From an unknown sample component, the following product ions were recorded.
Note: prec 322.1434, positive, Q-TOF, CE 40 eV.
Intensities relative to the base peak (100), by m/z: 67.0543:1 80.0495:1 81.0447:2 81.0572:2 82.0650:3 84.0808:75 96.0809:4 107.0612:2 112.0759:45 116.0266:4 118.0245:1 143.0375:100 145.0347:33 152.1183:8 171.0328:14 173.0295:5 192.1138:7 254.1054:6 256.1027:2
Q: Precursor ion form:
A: [M+H]+
Q: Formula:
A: C15H20ClN5O
Q: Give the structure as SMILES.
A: Cc1nn(CC(=O)N2CCCC2Cn2cccn2)c(C)c1Cl
